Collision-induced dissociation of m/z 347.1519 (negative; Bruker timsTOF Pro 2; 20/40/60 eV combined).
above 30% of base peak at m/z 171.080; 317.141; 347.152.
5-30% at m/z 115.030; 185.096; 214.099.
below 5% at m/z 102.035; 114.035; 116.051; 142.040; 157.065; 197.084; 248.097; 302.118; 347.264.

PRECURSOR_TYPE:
[M-H]-
Elemental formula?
C20H20N4O2
Annotation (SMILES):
CCc1nc(-c2ccc(C(=O)NC3(c4ccccc4)COC3)cc2)n[nH]1
